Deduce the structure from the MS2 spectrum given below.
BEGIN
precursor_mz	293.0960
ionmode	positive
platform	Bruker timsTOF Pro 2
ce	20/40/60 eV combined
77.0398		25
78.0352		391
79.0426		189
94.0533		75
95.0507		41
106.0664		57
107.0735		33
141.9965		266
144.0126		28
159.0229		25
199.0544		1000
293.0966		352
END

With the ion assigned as [M+H]+, the free molecule has mass 293.0960 - 1.0073 = 292.0887.
Mass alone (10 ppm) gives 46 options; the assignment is C14H16N2O3S, error +1.9 ppm, RDBE 8.
Interpretation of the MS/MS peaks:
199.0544 C8H11N2O2S+, loss of C6H6O
141.9965 C5H4NO2S+, loss of C9H13NO
106.0664 C7H8N+, loss of C7H9NO3S
79.0426 C5H5N+, loss of C9H12NO3S
78.0352 C5H4N+, loss of C9H13NO3S
Substructure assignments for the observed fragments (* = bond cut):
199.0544 *C(C)CNS(=O)(=O)c1cccnc1
141.9965 *S(=O)(=O)c1cccnc1
79.0426 *c1cccnc1
78.0352 *c1cccnc1
Assigned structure CC(CNS(=O)(=O)c1cccnc1)Oc1ccccc1; molecular formula C14H16N2O3S.
